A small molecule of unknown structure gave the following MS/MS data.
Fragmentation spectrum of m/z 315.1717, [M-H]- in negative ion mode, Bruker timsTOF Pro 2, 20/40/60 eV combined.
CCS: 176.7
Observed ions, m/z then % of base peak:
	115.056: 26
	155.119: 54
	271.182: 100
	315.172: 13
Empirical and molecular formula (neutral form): C18H24N2O3
Which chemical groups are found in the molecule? carboxylic acid; amide; tertiary amine; benzene ring; pyrrolidine
Tentative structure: CC1(C)CCN(CC(=O)NC2CC(C(=O)O)c3ccccc32)C1
Can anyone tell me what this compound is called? 3-[2-(3,3-dimethylpyrrolidin-1-yl)acetamido]-2,3-dihydro-1H-indene-1-carboxylic acid
